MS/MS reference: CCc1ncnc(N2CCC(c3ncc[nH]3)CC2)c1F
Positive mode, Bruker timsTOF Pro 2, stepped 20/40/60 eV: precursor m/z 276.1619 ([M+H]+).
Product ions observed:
strong (>30%): 276.163 [C14H19FN5+]
medium (5-30%): 135.092 [C8H11N2+] 119.061 [C7H7N2+] 107.061 [C6H7N2+] 154.078 [C7H9FN3+] 142.078 [C6H9FN3+] 206.109 [C11H13FN3+]
